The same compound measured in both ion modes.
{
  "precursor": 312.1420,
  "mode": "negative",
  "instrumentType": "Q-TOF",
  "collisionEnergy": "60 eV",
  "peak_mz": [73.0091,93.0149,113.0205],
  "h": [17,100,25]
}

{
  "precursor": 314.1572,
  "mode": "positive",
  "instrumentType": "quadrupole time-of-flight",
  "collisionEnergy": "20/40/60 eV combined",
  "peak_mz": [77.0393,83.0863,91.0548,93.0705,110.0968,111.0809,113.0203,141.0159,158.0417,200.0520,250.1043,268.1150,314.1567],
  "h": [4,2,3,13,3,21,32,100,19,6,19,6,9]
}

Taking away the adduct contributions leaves 313.1493 from 312.1420 as [M-H]-, 313.1499 from 314.1572 as [M+H]+.
Formula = C16H21F2NO3
Fragments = from the [M+H]+ precursor, 250.1043 C14H14F2NO+; 158.0417 C7H6F2NO+; 141.0159 C7H3F2O+; 113.0203 C6H3F2+; 111.0809 C7H11O+
Smiles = c1cc(F)c(C(=O)NC2(CO)CC(OCC)C2(C)C)cc1F
Name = N-[3-ethoxy-1-(hydroxymethyl)-2,2-dimethylcyclobutyl]-2,5-difluorobenzamide
